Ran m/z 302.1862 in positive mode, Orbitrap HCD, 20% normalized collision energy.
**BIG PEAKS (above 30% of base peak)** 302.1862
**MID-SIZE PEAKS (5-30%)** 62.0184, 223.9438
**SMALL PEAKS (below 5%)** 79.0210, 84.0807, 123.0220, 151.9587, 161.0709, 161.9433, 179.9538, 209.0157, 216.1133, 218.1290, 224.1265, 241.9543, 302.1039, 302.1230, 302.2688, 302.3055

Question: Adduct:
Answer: [M+H]+
Question: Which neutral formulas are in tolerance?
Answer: C17H23N3O2 (-0.3 ppm), C9H25ClFN7O (-1.3 ppm), C14H27ClF3N (+1.7 ppm), C10H23N9S (-2.6 ppm); 10 CHNOPSFCl formulas within 5 ppm
Question: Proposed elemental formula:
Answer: C17H23N3O2
Question: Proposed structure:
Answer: c1ccc2oc(N3CCN(CC4CCCOC4)CC3)nc2c1
